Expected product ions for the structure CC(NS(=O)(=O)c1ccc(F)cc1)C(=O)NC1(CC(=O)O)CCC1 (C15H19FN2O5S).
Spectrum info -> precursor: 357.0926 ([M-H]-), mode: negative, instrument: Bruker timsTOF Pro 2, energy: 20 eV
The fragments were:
tall (over 30%): [158.9921 / 245.0405 / 357.0935]
medium (5 to 30%): [197.0933]
